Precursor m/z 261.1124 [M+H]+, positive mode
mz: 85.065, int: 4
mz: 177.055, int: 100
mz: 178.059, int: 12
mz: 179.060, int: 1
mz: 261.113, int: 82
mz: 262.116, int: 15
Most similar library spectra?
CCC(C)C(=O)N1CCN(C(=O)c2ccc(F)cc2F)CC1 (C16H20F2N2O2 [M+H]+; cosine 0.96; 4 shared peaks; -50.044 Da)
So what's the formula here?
C15H16O4
Identify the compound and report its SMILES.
Cc1cc(=O)oc2cc(OCC3CCCO3)ccc12
Can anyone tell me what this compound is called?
4-methyl-7-[(oxolan-2-yl)methoxy]-2H-chromen-2-one
Instrument:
Bruker timsTOF Pro 2
Energy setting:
20 eV
Collision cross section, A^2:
159.4
